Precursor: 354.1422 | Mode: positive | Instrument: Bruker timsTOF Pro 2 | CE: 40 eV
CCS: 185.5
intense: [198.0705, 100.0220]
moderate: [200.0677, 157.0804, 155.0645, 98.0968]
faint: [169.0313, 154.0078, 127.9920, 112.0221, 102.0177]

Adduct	[M+H]+
Neutral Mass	353.1344
Formula	C15H23N5OS2
Fragments	198.0705 C8H12N3OS+, 157.0804 C7H13N2S+, 100.0220 C4H6NS+
Smiles	n1ccsc1CCN(CC)C(=O)Nc1nnc(C(CC)CC)s1
Name	1-ethyl-3-[5-(pentan-3-yl)-1,3,4-thiadiazol-2-yl]-1-[2-(1,3-thiazol-2-yl)ethyl]urea
